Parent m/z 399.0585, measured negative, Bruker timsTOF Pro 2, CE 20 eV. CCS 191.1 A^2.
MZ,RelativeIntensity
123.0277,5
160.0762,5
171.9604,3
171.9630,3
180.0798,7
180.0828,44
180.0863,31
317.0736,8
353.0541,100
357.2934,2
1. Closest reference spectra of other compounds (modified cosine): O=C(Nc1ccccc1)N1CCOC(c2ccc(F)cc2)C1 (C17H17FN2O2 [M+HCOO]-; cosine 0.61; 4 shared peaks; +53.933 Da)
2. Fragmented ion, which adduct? [M+HCOO]-
3. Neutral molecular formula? C16H16ClFN2O2S
4. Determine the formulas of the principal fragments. 353.0541 C16H15ClFN2O2S-, 180.0828 C10H11FNO-, 160.0762 C10H10NO-
5. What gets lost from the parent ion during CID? CH2O2 (formic acid from the adduct) to 353.0541
6. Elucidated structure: O=C(NCc1ccc(Cl)s1)N1CCOC(c2ccc(F)cc2)C1
